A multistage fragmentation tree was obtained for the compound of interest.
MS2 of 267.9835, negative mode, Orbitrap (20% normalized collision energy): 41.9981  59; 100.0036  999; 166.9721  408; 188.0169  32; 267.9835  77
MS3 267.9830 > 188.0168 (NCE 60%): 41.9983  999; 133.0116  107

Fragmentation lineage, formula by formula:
C11H7ClNO3S- -(CHClO2)-> C10H6NOS-
Question: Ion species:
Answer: [M-H]-
Question: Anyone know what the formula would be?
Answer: C11H8ClNO3S
Question: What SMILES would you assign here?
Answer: O=C(O)CNC(=O)c1sc2ccccc2c1Cl
